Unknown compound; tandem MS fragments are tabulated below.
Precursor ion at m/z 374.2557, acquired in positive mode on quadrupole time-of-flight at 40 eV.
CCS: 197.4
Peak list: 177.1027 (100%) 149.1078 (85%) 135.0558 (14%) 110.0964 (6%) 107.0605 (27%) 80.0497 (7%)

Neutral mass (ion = [M+H]+): 374.2557 - 1.0073 = 373.2484 Da.
Accurate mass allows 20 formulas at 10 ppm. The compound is C20H31N5O2 (+1.7 ppm, 8 rings plus double bonds).
Taking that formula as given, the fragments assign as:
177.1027 C10H13N2O+, loss of C10H19N3O
149.1078 C9H13N2+, loss of C11H19N3O2
135.0558 C7H7N2O+, loss of C13H25N3O
110.0964 C7H12N+, loss of C13H20N4O2
107.0605 C6H7N2+, loss of C14H25N3O2
80.0497 C5H6N+, loss of C15H26N4O2
Bond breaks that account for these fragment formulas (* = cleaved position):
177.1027 *C(=O)c1cnn(CCC)c1C1CC1
149.1078 *c1cnn(CCC)c1C1CC1
80.0497 *C1CCN(*)CC1
Top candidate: 1-[1-(5-cyclopropyl-1-propyl-1H-pyrazole-4-carbonyl)piperidin-4-yl]pyrrolidine-2-carboxamide, C20H31N5O2, SMILES CCCn1ncc(C(=O)N2CCC(N3CCCC3C(N)=O)CC2)c1C1CC1
